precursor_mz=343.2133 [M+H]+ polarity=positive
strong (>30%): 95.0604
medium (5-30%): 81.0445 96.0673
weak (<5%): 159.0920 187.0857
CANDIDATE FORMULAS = C19H26N4O2 (+1.3 ppm), C14H29F3N4S (-1.4 ppm), C14H26F4N4O (+5.1 ppm), C17H25F3N4 (+8.5 ppm); 34 CHNOPSFCl formulas within 10 ppm
FORMULA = C19H26N4O2
GROUPS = amide; tertiary amine; benzene ring; pyrrolidine; imidazole
SMILES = CC1CN(C(=O)c2ccc(OCc3nccn3C)cc2)CC1N(C)C
NAME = N,N,4-trimethyl-1-{4-[(1-methyl-1H-imidazol-2-yl)methoxy]benzoyl}pyrrolidin-3-amine
INSTRUMENT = Bruker timsTOF Pro 2
COLLISION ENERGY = 60 eV
CCS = 197.0
